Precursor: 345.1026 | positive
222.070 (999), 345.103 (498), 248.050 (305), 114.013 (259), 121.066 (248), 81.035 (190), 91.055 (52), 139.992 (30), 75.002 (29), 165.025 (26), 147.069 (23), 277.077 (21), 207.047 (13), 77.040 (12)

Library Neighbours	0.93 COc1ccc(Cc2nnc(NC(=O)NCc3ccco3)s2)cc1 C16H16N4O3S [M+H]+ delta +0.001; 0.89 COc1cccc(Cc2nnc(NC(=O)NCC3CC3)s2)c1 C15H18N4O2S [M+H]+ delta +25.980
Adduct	[M+H]+
Candidate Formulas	C16H16N4O3S (+2.9 ppm), C19H18FO3P (-7.1 ppm), C13H22F2O4S2 (+7.5 ppm); 95 CHNOPSFCl formulas within 10 ppm
Formula	C16H16N4O3S
Fragments	248.050 C11H10N3O2S+, 222.070 C10H12N3OS+, 121.066 C8H9O+, 114.013 C3H4N3S+, 81.035 C5H5O+
Smiles	COc1cccc(Cc2nnc(NC(=O)NCc3ccco3)s2)c1
Instrument	Bruker timsTOF Pro 2
Collision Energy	stepped 20/40/60 eV
Ccs	184.7
